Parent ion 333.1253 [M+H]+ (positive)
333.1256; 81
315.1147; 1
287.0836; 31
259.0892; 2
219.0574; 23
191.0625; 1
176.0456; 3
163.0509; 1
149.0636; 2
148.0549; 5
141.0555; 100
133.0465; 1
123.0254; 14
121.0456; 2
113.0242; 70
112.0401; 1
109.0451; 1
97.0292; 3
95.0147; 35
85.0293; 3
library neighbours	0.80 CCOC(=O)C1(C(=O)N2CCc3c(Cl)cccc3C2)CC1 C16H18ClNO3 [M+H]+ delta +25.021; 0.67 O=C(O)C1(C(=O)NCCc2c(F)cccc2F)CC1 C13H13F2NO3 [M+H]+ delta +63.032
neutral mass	332.1172
formula	C17H17FN2O4
fragments	287.0836 C15H12FN2O3+, 219.0574 C11H8FN2O2+, 148.0549 C9H7FN+, 85.0293 C4H5O2+
smiles	CCOC(=O)C1(C(=O)Nc2noc(-c3ccccc3F)c2C)CC1
instrument	Bruker timsTOF Pro 2
collision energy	stepped 20/40/60 eV
ccs	176.9
